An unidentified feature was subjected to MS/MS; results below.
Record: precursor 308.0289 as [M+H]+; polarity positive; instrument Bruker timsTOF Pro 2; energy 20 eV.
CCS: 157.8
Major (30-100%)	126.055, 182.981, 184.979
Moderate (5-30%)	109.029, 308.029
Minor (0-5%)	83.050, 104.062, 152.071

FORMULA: C14H14BrNO2
RDBE: 8
SMILES: Cc1occc1C(=O)NC(C)c1ccccc1Br
